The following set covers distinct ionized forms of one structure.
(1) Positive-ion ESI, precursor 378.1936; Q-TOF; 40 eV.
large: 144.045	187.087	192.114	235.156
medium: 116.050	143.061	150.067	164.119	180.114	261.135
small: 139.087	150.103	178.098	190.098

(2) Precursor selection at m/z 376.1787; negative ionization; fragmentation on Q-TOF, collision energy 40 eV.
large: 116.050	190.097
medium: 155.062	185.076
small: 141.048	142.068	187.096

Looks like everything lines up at 377.1863 from 378.1936 as [M+H]+, 377.1860 from 376.1787 as [M-H]- neutral.
1. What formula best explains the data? C21H23N5O2
2. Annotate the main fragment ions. from the [M+H]+ precursor, 235.156 C12H19N4O+; 192.114 C10H14N3O+; 187.087 C11H11N2O+; 164.119 C9H14N3+; 144.045 C9H6NO+
3. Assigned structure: C(=O)(c1cc2ccccc2[nH]1)N1CCOC(c2ccnc(N3CCCC3)n2)C1
